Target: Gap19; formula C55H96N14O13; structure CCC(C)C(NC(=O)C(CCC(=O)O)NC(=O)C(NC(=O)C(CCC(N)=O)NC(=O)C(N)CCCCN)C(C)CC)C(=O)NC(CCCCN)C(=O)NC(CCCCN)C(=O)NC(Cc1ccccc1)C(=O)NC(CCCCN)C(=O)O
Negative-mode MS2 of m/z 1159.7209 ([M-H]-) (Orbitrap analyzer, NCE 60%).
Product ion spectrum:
127.0510;65.0 144.1139;95.8 145.0978;98.0 180.1023;40.5 222.1237;63.2 222.1603;100.0 231.1488;47.0 237.1716;53.8 257.1974;37.1.
